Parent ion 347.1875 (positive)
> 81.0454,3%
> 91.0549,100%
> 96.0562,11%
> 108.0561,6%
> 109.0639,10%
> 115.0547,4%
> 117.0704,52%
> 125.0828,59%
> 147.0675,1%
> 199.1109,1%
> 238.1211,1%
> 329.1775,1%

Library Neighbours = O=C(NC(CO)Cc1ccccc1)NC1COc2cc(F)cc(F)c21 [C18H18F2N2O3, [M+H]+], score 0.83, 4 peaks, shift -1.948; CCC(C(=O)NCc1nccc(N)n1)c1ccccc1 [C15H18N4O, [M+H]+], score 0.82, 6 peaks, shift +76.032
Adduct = [M+H]+
Formula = C21H22N4O
Smiles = c1cc(N)nc(CNC(=O)C(Cc2ccccc2)Cc2ccccc2)n1
Instrument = Bruker timsTOF Pro 2
Collision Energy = 40 eV
Ccs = 183.3
